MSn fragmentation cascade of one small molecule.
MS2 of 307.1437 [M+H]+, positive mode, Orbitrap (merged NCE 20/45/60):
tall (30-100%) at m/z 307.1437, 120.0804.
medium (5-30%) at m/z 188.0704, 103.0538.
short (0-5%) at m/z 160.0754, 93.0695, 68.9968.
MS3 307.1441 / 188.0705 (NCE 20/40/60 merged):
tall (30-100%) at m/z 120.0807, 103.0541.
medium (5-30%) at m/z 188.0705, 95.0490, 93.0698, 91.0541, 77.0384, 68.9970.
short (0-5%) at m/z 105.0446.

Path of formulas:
C19H19N2O2+, minus C8H9N gives C11H10NO2+
formula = C19H18N2O2
smiles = C1(CC2=NC(c3ccccc3)CO2)=NC(c2ccccc2)CO1
